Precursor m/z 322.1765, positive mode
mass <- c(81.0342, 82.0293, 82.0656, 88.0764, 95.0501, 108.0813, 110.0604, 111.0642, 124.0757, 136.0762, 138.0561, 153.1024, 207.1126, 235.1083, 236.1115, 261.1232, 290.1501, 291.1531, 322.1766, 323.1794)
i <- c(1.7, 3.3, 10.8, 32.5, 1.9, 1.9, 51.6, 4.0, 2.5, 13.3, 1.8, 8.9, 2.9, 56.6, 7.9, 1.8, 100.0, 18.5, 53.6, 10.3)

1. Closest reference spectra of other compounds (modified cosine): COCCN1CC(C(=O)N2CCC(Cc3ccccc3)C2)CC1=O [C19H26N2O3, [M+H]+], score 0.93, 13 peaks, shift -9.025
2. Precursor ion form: [M+H]+
3. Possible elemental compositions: C16H23N3O4 (+1.1 ppm), C14H20FN7O (-6.6 ppm), C16H23F4NO (-7.3 ppm); 25 CHNOPSFCl formulas within 10 ppm
4. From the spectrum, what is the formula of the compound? C16H23N3O4
5. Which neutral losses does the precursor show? CH4O (methanol) to 290.1501
6. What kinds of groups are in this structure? amide; lactam; methoxy; pyrrolidine
7. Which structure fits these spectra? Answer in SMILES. COCCN1CC(C(=O)N2CCCC2c2cc(C)no2)CC1=O
8. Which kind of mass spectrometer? Bruker timsTOF Pro 2
9. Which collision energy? 20/40/60 eV combined
10. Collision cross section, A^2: 169.4
